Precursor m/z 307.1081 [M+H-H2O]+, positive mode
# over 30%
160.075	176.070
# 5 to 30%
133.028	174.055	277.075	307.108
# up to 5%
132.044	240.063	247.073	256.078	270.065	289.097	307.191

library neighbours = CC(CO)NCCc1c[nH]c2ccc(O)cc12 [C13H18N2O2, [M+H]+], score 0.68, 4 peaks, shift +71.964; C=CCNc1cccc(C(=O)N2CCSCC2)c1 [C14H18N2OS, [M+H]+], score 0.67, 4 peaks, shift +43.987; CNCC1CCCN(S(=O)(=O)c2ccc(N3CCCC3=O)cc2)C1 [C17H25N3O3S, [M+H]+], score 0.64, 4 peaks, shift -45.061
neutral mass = 324.1110
formula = C18H16N2O4
smiles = O=C1c2ccccc2C(O)N1CCN1C(=O)c2ccccc2C1O
instrument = Orbitrap ID-X
collision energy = NCE 20%
